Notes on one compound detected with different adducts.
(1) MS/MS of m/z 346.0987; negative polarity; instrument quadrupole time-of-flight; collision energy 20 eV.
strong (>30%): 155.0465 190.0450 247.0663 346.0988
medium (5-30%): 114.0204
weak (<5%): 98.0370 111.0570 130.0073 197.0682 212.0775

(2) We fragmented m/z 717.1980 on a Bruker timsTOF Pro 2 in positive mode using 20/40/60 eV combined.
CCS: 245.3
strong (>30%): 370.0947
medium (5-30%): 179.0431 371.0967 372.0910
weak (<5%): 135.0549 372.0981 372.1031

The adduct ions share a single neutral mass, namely 347.1060 from 346.0987 as [M-H]-, 347.1044 from 717.1980 as [2M+Na]+.
FORMULA: C15H17N5O3S
FRAGMENTS: from the [M-H]- precursor, 247.0663 C11H11N4OS-; 190.0450 C9H8N3S-; 155.0465 C6H7N2O3-; 111.0570 C5H7N2O-; 98.0370 C3H4N3O-
SMILES: N(CC(=O)Nc1nnc(Cc2ccccc2)s1)C(=O)CNC(C)=O
